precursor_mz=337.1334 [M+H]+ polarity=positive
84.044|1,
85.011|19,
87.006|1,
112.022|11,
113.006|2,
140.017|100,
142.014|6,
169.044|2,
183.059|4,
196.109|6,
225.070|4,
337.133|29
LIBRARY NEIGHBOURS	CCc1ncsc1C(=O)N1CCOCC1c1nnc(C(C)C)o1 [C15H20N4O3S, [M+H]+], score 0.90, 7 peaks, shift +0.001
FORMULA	C15H20N4O3S
GROUPS	amide, morpholine, thiazole
NAME	4-(4-ethyl-1,3-thiazole-5-carbonyl)-2-[5-(propan-2-yl)-1,3,4-oxadiazol-2-yl]morpholine
SMILES	CCc1ncsc1C(=O)N1CCOC(c2nnc(C(C)C)o2)C1
INSTRUMENT	Bruker timsTOF Pro 2
COLLISION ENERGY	stepped 20/40/60 eV
CCS	178.4
